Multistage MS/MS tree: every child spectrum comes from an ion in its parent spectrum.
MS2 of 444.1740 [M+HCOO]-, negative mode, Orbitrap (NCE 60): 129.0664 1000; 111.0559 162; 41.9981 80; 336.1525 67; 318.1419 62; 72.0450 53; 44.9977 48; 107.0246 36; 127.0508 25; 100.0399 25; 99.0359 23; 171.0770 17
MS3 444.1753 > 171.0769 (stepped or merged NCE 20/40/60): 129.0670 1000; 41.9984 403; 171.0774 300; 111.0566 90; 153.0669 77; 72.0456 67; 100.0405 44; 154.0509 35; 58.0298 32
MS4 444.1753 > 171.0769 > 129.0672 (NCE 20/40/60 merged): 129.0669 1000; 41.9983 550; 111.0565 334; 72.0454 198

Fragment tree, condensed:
C20H25F3N3O5- -(C13H14F3NO2)-> C7H11N2O3- -(C2H2O)-> C5H9N2O2-
{"formula": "C19H24F3N3O3", "smiles": "FC(F)(F)CN1CC(NC(=O)C2CC(O)CN2C(C)=O)C(c2ccccc2)C1"}
